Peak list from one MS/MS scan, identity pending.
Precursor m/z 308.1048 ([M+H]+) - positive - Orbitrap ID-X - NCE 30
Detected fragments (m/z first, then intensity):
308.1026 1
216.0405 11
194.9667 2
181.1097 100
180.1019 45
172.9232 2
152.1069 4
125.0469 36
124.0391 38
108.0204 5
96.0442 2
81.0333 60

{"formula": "C16H18ClNO3", "smiles": "CCC(C)NC(=O)c1ccc(COc2ccc(Cl)cc2)o1"}
